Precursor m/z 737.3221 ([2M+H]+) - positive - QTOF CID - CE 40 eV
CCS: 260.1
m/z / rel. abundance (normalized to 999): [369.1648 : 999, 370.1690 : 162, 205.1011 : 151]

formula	C18H25FN2O3S
precursor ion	C36H51F2N4O6S2+
smiles	CC(CC(=O)N1CC(S(=O)(=O)NC2CCCC2)C1)c1ccccc1F
